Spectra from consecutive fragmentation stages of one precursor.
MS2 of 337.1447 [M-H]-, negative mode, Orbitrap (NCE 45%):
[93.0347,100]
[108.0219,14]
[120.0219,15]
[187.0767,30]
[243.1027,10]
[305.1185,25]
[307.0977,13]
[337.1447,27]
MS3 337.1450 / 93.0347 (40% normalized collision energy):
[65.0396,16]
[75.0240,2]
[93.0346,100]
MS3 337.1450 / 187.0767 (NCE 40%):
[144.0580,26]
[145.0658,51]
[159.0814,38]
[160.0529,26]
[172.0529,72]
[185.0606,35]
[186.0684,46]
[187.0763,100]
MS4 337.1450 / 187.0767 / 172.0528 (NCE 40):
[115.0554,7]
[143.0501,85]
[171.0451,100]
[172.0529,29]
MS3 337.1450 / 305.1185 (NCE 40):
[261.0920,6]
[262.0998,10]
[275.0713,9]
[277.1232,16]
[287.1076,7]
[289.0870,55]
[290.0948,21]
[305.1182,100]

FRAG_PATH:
C21H21O4-, minus C15H16O3 gives C6H5O-
C21H21O4-, minus C9H10O2 gives C12H11O2-, minus CH3 gives C11H8O2-
C21H21O4-, minus CH4O gives C20H17O3-
FORMULA: C21H22O4
CLASS: Phenylpropanoids and polyketides / Linear 1,3-diarylpropanoids
NP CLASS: Shikimates and Phenylpropanoids > Flavonoids > Chalcones
SMILES: C=C(C)C(C)c1cc(C=CC(=O)c2ccc(O)cc2)c(OC)cc1O
NAME: Licochalcone E
REPORTED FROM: Glycyrrhiza inflata, Glycyrrhiza glabra
